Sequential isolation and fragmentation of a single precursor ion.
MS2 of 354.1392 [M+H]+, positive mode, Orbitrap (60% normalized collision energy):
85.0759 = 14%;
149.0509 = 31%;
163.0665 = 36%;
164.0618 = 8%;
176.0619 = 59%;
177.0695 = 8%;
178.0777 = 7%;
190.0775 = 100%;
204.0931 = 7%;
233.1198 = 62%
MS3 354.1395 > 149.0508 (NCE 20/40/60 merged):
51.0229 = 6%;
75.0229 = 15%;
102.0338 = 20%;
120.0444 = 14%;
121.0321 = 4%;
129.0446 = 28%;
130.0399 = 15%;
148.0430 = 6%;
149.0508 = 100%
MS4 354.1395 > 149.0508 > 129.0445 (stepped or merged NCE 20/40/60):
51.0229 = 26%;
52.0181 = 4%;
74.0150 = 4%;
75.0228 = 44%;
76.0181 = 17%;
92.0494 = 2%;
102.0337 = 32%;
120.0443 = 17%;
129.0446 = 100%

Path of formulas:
C15H21FN5O2S+ -(C7H15N3O2S)-> C8H6FN2+ -(FH)-> C8H5N2+
1. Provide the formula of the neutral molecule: C15H20FN5O2S
2. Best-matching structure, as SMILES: CC(C)NS(=O)(=O)N1CCN(c2ncnc3c(F)cccc23)CC1
